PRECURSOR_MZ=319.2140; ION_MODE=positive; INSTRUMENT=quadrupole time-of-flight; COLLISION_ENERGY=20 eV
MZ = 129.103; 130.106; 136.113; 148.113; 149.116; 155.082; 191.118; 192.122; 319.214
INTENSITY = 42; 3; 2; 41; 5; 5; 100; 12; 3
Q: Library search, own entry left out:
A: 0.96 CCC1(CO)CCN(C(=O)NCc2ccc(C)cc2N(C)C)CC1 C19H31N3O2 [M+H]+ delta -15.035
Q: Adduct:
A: [M+H]+
Q: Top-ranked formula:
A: C17H26N4O2
Q: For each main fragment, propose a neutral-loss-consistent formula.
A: 191.118 C11H15N2O+; 155.082 C7H11N2O2+; 148.113 C10H14N+; 129.103 C6H13N2O+
Q: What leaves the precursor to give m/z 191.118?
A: C6H12N2O
Q: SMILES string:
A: CNC(=O)C1CCCN1C(=O)NCc1ccc(C)cc1N(C)C
